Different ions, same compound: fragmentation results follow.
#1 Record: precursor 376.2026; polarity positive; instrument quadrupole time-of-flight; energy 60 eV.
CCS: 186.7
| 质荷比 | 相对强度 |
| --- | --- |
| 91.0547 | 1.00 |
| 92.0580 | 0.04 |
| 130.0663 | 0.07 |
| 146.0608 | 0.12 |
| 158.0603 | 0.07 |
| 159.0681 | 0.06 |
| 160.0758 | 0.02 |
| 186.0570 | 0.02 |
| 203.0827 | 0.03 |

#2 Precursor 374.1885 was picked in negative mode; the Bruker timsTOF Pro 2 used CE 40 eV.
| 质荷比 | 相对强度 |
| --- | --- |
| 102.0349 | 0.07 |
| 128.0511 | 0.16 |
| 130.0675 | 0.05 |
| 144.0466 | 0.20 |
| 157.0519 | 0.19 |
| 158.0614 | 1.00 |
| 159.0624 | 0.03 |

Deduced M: 375.1953 from 376.2026 as [M+H]+, 375.1958 from 374.1885 as [M-H]-.
Q: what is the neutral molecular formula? C23H25N3O2. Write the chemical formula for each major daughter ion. from the [M-H]- precursor, 158.0614 C10H8NO-, 144.0466 C9H6NO-, 130.0675 C9H8N-, 128.0511 C9H6N-, 102.0349 C7H4N-. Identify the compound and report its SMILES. N(C(=O)Cn1ccc(=O)c2ccccc21)C1CCN(Cc2ccccc2)CC1.
